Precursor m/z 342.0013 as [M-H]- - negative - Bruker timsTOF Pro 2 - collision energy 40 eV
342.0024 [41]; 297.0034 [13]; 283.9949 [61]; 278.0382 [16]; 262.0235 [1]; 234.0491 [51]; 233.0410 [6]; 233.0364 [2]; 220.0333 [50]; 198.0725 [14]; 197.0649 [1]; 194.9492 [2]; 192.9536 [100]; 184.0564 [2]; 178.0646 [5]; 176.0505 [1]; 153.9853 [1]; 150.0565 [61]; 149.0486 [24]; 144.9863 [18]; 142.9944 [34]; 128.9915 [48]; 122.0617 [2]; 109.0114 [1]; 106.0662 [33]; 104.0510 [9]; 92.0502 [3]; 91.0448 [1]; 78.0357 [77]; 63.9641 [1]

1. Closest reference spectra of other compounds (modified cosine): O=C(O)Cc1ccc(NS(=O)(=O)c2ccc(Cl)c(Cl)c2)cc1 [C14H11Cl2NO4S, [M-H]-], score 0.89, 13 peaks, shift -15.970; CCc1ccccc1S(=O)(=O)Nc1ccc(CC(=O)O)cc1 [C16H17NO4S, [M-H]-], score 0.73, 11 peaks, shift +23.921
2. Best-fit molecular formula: C14H11ClFNO4S
3. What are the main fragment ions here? 297.0034 C13H9ClFNO2S-; 283.9949 C12H8ClFNO2S-; 192.9536 C6H3ClFO2S-; 150.0565 C8H8NO2-; 149.0486 C8H7NO2-; 128.9915 C6H3ClF-; 106.0662 C7H8N-; 104.0510 C7H6N-
4. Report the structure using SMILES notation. O=C(O)Cc1ccc(NS(=O)(=O)c2cc(F)cc(Cl)c2)cc1
